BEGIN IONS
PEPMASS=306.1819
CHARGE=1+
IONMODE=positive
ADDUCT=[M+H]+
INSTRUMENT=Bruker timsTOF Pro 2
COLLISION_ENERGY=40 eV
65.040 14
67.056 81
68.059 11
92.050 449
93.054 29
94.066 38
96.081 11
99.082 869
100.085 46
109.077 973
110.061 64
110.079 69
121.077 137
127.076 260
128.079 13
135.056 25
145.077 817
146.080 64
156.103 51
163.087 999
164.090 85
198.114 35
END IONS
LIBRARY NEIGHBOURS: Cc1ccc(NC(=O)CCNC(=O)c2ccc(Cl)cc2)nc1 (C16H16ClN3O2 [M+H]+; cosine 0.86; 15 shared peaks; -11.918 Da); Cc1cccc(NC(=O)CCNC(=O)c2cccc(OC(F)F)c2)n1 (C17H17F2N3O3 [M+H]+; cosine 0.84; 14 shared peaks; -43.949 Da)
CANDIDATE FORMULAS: C16H23N3O3 (+2.2 ppm), C14H20FN7 (-5.9 ppm), C16H23F4N (-6.7 ppm), C9H20FN9O2 (+7.3 ppm), C16H26ClF2N (+8.0 ppm); 15 CHNOPSFCl formulas within 10 ppm
FORMULA: C16H23N3O3
SMILES: COCC1(C(=O)NCCC(=O)Nc2cccc(C)n2)CCC1
